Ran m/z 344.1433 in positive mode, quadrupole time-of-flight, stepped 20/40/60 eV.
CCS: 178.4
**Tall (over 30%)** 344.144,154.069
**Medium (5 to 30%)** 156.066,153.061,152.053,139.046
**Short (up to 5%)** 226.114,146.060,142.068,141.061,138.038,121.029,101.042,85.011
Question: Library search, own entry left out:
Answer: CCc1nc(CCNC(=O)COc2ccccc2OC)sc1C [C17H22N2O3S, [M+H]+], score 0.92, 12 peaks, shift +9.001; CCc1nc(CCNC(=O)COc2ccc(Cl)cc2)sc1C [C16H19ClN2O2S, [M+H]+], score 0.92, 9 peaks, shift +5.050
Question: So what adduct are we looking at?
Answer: [M+H]+
Question: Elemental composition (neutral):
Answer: C18H21N3O2S
Question: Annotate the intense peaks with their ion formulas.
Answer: 154.069 C8H12NS+, 153.061 C8H11NS+, 152.053 C8H10NS+, 139.046 C7H9NS+, 138.038 C7H8NS+
Question: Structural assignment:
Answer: C(C)c1nc(CCNC(=O)C(C)Oc2ccccc2C#N)sc1C
Question: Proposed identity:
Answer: 2-(2-cyanophenoxy)-N-[2-(4-ethyl-5-methyl-1,3-thiazol-2-yl)ethyl]propanamide
